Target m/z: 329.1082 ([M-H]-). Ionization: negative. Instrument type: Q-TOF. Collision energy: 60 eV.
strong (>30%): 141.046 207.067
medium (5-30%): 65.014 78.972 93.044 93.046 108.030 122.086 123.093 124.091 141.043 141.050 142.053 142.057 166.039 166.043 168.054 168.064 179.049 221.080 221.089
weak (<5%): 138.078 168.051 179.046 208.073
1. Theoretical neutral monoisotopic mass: 330.1150
2. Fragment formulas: 166.043 C7H8N3S-; 123.093 C7H11N2-; 65.014 C3HN2-
3. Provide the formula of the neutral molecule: C16H18N4O2S
4. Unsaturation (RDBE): 10
5. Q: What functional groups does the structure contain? aniline nitrogen, sulfonamide, benzene ring, pyridine, imidazole
6. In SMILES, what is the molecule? CCC(C)n1cnc(S(=O)(=O)Nc2ccc3ncccc3c2)c1
